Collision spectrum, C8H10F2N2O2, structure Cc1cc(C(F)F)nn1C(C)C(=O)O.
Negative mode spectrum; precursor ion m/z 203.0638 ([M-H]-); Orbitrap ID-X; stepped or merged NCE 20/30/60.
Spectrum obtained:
peak 203.0633 15 "C8H9F2N2O2-", peak 159.0735 34 "C7H9F2N2-", peak 139.0674 26 "C7H8FN2-", peak 131.0423 100 "C5H5F2N2-", peak 119.0613 3 "C7H7N2-"
peak 111.0361 49 "C5H4FN2-", peak 50.0031 13
